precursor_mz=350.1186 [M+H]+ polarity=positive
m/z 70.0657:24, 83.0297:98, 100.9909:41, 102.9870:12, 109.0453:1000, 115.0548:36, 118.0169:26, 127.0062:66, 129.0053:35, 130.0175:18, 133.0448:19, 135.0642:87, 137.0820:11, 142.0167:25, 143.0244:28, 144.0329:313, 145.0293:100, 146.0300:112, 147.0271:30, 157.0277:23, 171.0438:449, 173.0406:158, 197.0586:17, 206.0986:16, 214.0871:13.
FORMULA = C16H17ClFN5O
RDBE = 10
SMILES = Nc1ncnc(N2CCN(C(=O)Cc3ccccc3F)CC2)c1Cl
NAME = 1-[4-(6-amino-5-chloropyrimidin-4-yl)piperazin-1-yl]-2-(2-fluorophenyl)ethan-1-one
INSTRUMENT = Bruker timsTOF Pro 2
COLLISION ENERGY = 60 eV
CCS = 164.6
